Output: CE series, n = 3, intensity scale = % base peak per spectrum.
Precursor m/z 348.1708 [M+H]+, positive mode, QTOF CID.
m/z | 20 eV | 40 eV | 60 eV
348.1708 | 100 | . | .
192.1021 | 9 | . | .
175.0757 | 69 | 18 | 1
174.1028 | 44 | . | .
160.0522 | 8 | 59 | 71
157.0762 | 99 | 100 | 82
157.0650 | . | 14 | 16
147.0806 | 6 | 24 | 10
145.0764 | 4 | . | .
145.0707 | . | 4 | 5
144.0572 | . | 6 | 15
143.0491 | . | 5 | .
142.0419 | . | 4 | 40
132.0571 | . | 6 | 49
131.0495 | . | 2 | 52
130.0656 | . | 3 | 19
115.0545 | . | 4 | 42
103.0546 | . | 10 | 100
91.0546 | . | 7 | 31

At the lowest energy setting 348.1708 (C21H22N3O2+) is the base peak; at the highest, 103.0546 (C8H7+) is.
1. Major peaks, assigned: 175.0757 C11H11O2+, 174.1028 C10H12N3+, 160.0522 C8H6N3O+, 157.0762 C10H9N2+, 157.0650 C11H9O+, 147.0806 C10H11O+, 144.0572 C8H6N3+, 142.0419 C8H4N3+
2. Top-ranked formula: C21H21N3O2
3. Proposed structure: COc1ccc(C2CC2C(=O)NCc2ncc(-c3ccccc3)[nH]2)cc1
